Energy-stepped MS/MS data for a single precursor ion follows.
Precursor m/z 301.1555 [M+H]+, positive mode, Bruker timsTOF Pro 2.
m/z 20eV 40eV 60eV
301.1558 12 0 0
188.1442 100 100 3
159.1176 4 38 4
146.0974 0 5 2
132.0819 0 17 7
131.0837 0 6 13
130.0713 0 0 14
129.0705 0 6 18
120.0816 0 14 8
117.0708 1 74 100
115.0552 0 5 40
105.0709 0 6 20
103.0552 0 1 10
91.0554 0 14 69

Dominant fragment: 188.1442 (C13H18N+) at low energy, 117.0708 (C9H9+) at high energy.
FRAGMENTS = 188.1442 C13H18N+, 159.1176 C12H15+, 132.0819 C9H10N+, 129.0705 C10H9+, 120.0816 C8H10N+, 117.0708 C9H9+, 115.0552 C9H7+, 105.0709 C8H9+
FORMULA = C17H20N2O3
SMILES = CC1(C)CC(c2ccccc2)CN1Cc1nc(C(=O)O)co1
